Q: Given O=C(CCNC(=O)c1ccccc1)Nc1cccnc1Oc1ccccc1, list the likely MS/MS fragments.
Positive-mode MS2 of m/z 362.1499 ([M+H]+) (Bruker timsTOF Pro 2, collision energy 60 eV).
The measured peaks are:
77.039 54
81.045 3
93.045 10
105.034 100
110.048 6
115.054 4
122.060 2
142.065 4
159.092 3
169.077 6
187.087 14
